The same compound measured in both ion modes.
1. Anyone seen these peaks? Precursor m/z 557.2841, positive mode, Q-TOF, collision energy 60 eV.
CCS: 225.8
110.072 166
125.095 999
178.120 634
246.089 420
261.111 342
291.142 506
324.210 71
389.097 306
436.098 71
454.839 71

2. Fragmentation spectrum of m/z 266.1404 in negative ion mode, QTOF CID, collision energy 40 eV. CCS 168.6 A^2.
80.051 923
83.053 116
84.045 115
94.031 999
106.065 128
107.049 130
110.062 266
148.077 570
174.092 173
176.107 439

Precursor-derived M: 267.1474 from 557.2841 as [2M+Na]+; 267.1477 from 266.1404 as [M-H]-.
1. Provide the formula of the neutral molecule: C14H21NO4
2. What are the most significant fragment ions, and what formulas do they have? from the [2M+Na]+ precursor, 261.111 C13H18NaO4+; 178.120 C9H17NNaO+; 125.095 C8H13O+; 110.072 C7H10O+
3. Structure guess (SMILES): CCOC1CC(NC(=O)C2CC2C(=O)O)C12CCC2
